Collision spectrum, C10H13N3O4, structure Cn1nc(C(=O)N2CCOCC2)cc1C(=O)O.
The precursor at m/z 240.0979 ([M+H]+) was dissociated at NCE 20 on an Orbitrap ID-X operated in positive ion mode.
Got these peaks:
153.0296 35 C6H5N2O3+
171.0403 82
177.0772 42
222.0882 30 C10H12N3O3+
240.0981 999 C10H14N3O4+
